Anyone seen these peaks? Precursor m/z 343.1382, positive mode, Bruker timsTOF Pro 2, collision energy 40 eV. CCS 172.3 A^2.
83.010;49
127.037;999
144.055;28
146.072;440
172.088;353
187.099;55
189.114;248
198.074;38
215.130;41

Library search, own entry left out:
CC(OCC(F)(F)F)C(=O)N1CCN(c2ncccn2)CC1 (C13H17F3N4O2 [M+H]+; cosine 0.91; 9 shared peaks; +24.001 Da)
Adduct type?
[M+H]+
Formula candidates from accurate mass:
C8H17F3N10S (-0.4 ppm), C15H17F3N4O2 (+1.6 ppm), C15H26ClF2O2P (-5.2 ppm), C14H19FN4O5 (-8.8 ppm); 68 CHNOPSFCl formulas within 10 ppm
Elemental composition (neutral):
C15H17F3N4O2
What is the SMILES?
CC(OCC(F)(F)F)C(=O)N1CCN(c2ccc(C#N)cn2)CC1
